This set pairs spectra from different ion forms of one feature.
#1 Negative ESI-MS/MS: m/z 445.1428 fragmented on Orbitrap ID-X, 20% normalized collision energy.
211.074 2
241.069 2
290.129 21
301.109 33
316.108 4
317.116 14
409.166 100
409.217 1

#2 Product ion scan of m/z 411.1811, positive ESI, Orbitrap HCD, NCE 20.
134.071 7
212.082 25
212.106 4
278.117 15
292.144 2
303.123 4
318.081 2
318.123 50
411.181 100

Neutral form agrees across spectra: 410.1734 from 445.1428 as [M+Cl]-, 410.1738 from 411.1811 as [M+H]+.
Formula	C25H22N4O2
Fragments	from the [M+H]+ precursor, 318.123 C19H16N3O2+, 303.123 C18H15N4O+, 278.117 C18H16NO2+, 212.082 C12H10N3O+, 134.071 C7H8N3+
Smiles	COc1ccccc1C1C(C(=O)Nc2ccccc2)=C(C)Nc2nc3ccccc3n21
Name	4-(2-methoxyphenyl)-2-methyl-N-phenyl-1,4-dihydropyrimido[1,2-a]benzimidazole-3-carboxamide
